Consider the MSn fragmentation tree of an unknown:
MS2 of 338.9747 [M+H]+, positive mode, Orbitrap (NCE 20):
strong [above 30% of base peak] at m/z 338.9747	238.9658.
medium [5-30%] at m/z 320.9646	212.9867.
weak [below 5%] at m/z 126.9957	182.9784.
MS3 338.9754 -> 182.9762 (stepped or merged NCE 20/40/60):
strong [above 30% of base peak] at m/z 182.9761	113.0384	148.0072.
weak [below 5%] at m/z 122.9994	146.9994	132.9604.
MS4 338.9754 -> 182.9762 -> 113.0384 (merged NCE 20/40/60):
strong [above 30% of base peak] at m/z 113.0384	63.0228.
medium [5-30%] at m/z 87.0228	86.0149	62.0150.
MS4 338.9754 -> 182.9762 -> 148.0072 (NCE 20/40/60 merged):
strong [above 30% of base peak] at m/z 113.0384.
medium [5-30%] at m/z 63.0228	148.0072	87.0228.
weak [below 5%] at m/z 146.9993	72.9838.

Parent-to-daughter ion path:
C14H9Cl2N2O2S+ -(C5H4N2O2S)-> C9H5Cl2+ -(Cl)-> C9H5Cl+
Empirical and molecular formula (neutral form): C14H8Cl2N2O2S. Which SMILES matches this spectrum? O=C(Nc1nccs1)c1ccc(-c2ccc(Cl)cc2Cl)o1.
